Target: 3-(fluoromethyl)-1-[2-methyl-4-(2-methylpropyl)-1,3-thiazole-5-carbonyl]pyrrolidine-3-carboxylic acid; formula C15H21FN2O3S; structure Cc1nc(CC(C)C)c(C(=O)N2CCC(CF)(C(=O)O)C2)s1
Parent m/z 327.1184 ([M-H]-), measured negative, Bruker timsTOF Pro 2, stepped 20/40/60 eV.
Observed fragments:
m/e;Relative;assignment
113.043;0.153;
122.098;0.027;
139.010;0.123;C6H5NOS-
154.070;0.058;
182.065;0.141;C9H12NOS-
222.096;0.049;C12H16NOS-
263.122;1.000;C14H19N2OS-
327.120;0.024;C15H20FN2O3S-
CCS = 178.9
